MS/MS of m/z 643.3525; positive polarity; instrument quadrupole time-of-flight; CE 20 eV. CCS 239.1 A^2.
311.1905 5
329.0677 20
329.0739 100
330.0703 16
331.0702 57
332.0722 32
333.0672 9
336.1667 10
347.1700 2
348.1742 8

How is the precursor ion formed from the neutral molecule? [2M+Na]+. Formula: C15H26N4OS.
